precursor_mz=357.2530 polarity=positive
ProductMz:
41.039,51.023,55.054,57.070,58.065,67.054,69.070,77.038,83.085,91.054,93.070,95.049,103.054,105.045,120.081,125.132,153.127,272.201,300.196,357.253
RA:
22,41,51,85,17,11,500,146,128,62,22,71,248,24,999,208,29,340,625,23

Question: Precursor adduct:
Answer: [M+H]+
Question: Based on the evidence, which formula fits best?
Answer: C22H32N2O2
Question: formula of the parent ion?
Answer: C22H33N2O2+
Question: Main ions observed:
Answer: 300.196 C19H26NO2+, 272.201 C18H26NO+, 125.132 C9H17+, 120.081 C8H10N+, 103.054 C8H7+, 83.085 C6H11+, 77.038 C6H5+, 69.070 C5H9+
Question: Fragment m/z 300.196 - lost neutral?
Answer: C3H7N
Question: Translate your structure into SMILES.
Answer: CC(C)C1CCC(C(=O)NC(Cc2ccccc2)C(=O)NC2CC2)CC1
Question: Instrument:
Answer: Orbitrap ID-X, MSn scans merged into one pseudo-MS2
Question: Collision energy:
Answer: NCE 15/20/40/60 merged
